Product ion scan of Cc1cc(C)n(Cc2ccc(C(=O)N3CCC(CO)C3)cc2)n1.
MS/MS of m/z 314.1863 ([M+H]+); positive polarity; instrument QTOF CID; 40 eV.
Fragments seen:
large (>30%): 91.0546 [C7H7+]; 187.0997 [C12H13NO+]; 190.1231 [C12H16NO+] | medium (5-30%): 90.0466 [C7H6+]; 100.0760 [C5H10NO+]; 118.0417; 158.0608 [C10H8NO+]; 172.1122 [C12H14N+]; 200.1073 [C13H14NO+]; 218.1179 [C13H16NO2+] | small (<5%): 82.0654 [C5H8N+]; 132.0816 [C9H10N+]; 146.0601 [C9H8NO+]; 157.0885 [C11H11N+]; 159.1050 [C11H13N+]; 160.0753 [C10H10NO+]; 169.0886 [C12H11N+]; 170.0964 [C12H12N+]; 172.0766 [C11H10NO+]; 189.1136 [C12H15NO+]
